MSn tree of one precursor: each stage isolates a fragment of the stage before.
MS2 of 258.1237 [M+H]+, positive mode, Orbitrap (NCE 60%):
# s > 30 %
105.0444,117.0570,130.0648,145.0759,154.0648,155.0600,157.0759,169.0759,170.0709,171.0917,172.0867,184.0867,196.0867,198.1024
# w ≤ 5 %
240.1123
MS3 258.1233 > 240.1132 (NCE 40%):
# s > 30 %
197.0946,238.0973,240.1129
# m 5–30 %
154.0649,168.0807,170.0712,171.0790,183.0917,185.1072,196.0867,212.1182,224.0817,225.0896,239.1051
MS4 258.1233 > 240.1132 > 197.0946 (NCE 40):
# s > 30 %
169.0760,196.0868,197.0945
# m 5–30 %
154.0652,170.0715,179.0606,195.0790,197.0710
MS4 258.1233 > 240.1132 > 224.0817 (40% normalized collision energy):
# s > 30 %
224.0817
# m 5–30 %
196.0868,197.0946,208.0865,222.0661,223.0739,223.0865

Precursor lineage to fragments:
C14H16N3O2+ -(H2O)-> C14H14N3O+ -(C2H3O)-> C12H11N3+
C14H16N3O2+ -(H2O)-> C14H14N3O+ -(CH4)-> C13H10N3O+
1. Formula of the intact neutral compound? C14H15N3O2
2. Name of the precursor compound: 3,6-Dicyclopropyl-1-methyl-1H-pyrazolo[3,4-b]pyridine-4-carboxylic acid
3. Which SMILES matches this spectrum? Cn1nc(C2CC2)c2c(C(=O)O)cc(C3CC3)nc21
